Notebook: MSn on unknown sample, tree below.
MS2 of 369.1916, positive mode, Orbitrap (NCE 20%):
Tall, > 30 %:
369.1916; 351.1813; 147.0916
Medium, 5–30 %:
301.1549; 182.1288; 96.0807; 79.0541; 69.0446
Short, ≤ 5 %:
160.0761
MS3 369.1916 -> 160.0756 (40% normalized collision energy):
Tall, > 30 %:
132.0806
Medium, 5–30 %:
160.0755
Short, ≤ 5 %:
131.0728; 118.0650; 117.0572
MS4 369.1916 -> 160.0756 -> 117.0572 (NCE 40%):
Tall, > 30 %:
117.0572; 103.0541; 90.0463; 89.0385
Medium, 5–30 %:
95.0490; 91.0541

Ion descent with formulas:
C20H25N4O3+ -(C10H15N3O2)-> C10H10NO+ -(C2H3O)-> C8H7N+
What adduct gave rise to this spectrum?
[M+H]+
Which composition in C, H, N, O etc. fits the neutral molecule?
C20H24N4O3
Propose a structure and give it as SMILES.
n1(CC2CC(O)C(NC(=O)Cc3ccc4c(c3)CCC(=O)N4)C2)cccn1
